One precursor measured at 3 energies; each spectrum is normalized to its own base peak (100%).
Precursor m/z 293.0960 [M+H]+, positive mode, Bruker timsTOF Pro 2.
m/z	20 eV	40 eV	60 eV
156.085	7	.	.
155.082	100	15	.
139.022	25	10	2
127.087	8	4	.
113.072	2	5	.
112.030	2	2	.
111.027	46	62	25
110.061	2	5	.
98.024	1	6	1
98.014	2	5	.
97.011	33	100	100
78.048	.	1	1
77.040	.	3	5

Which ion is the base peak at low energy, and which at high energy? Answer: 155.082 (C7H11N2O2+) and 97.011 (C5H5S+), respectively.
FRAGMENTS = 155.082 C7H11N2O2+; 139.022 C7H7OS+; 111.027 C6H7S+; 97.011 C5H5S+
FORMULA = C14H16N2O3S
SMILES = O=C1CC(N(C(=O)CCc2ccsc2)C2CC2)C(=O)N1
NAME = N-cyclopropyl-N-(2,5-dioxopyrrolidin-3-yl)-3-(thiophen-3-yl)propanamide
